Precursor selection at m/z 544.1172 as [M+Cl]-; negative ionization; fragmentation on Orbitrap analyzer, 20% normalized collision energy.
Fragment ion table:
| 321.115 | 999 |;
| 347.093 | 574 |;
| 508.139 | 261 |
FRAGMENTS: 508.139 C26H18F4N5O2-
NEUTRAL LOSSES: ClH (hydrogen chloride) to 508.139
FORMULA: C26H19F4N5O2
SMILES: Cc1cnc(-c2ccc(-c3ccc(NC(=O)Nc4cccc(C(F)(F)F)c4)cc3F)c3c2C(=O)NC3)[nH]1
